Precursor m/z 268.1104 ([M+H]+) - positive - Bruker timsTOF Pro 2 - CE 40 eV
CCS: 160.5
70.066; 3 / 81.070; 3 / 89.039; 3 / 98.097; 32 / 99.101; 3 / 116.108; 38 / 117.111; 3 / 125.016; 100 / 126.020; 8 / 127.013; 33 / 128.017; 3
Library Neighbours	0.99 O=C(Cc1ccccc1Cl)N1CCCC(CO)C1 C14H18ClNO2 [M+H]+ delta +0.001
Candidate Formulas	C14H18ClNO2 (+1.9 ppm), C13H18NO3P (+2.6 ppm), C12H17N3O2S (-3.8 ppm), C8H13N9S (+6.2 ppm), C20H13N (-6.3 ppm); 20 CHNOPSFCl formulas within 10 ppm
Formula	C14H18ClNO2
Precursor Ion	C14H19ClNO2+
Fragments	125.016 C7H6Cl+, 116.108 C6H14NO+, 98.097 C6H12N+
Diagnostic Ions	125.016 = chlorobenzyl
Smiles	N1(C(=O)Cc2ccc(Cl)cc2)CCCC(CO)C1
Name	2-(4-chlorophenyl)-1-[3-(hydroxymethyl)piperidin-1-yl]ethan-1-one
